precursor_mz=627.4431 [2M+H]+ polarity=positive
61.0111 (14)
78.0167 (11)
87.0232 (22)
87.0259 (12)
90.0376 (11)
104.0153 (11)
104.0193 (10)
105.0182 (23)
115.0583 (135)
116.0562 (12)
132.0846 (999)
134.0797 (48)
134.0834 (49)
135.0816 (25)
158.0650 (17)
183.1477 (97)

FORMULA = C16H31N3OS
FRAGMENTS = 134.0834 C8H10N2+, 132.0846 C6H14NS+, 115.0583 C6H11S+
SMILES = CC1CCSCCN1C(=O)NC1CCC(CN(C)C)CC1
NAME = N-{4-[(dimethylamino)methyl]cyclohexyl}-5-methyl-1,4-thiazepane-4-carboxamide
INSTRUMENT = Bruker timsTOF Pro 2
COLLISION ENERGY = 60 eV
CCS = 260.6
